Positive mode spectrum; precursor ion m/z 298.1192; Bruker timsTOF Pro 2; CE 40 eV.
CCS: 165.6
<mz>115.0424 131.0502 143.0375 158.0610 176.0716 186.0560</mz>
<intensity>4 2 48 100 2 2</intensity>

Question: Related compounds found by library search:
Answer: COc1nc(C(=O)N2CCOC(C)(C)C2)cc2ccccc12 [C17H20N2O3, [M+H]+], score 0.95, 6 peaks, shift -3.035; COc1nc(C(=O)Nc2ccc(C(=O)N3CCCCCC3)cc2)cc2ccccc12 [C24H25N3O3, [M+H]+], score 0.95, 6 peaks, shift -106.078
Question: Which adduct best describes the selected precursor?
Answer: [M+H]+
Question: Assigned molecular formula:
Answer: C16H15N3O3
Question: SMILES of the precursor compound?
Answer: COc1nc(C(=O)N2CC(O)(CC#N)C2)cc2ccccc12
